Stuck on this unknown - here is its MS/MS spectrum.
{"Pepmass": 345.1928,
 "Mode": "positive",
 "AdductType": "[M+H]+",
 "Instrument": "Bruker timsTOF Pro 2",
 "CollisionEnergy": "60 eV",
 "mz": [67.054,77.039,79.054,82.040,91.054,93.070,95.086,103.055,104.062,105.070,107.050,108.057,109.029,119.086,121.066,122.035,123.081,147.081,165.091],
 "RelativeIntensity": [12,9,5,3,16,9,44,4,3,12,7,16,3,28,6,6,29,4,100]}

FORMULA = C18H24N4O3
SMILES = c1[nH]ncc1NC(=O)C1CCN(C(=O)c2cc(C(C)(C)C)oc2C)C1
NAME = 1-(5-tert-butyl-2-methylfuran-3-carbonyl)-N-(1H-pyrazol-4-yl)pyrrolidine-3-carboxamide
